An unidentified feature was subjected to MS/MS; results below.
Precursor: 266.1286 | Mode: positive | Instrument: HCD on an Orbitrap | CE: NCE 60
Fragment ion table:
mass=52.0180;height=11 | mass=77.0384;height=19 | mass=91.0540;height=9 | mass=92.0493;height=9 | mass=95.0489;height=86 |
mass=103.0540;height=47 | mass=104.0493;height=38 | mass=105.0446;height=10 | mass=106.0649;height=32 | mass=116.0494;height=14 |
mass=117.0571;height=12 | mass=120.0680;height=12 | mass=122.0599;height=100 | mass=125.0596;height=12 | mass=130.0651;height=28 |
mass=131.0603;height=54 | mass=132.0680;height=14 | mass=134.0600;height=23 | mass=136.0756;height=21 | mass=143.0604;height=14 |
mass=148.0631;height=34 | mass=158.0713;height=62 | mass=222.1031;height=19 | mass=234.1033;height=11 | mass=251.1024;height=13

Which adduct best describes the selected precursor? [M+H]+
Exact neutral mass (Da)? 265.1215
The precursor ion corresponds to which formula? C16H16N3O+
What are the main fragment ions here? 222.1031 C14H12N3+, 158.0713 C9H8N3+, 143.0604 C9H7N2+, 122.0599 C7H8NO+, 106.0649 C7H8N+, 104.0493 C7H6N+, 95.0489 C6H7O+, 77.0384 C6H5+
Fragment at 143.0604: C9H7N2+
What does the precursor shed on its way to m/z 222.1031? C2H4O
Identify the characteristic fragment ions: 77.0384 = phenyl
What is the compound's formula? C16H15N3O
Count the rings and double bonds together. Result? 11
Substructure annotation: methoxy; aniline nitrogen; benzene ring; pyrazole
Molecular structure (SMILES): COc1ccc(Nc2ccn(-c3ccccc3)n2)cc1
